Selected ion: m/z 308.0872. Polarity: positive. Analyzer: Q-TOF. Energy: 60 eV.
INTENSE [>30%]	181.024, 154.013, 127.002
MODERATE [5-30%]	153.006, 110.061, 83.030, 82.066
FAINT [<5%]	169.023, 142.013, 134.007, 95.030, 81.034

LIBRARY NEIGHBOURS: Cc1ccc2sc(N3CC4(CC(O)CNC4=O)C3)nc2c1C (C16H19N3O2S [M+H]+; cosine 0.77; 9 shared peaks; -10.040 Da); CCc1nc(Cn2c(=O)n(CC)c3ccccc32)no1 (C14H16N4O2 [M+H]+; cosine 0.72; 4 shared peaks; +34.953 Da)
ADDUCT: [M+H]+
NEUTRAL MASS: 307.0791
CANDIDATE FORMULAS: C14H14FN3O2S (+2.8 ppm), C10H14FN3O7 (-5.4 ppm), C8H14ClF4N5O (-7.7 ppm), C8H19ClFN3O4S (+9.9 ppm); 54 CHNOPSFCl formulas within 10 ppm
FORMULA: C14H14FN3O2S
FRAGMENTS: 181.024 C8H6FN2S+; 154.013 C7H5FNS+; 82.066 C5H8N+
SMILES: O=C1NCC(O)CC12CN(c1nc3cccc(F)c3s1)C2
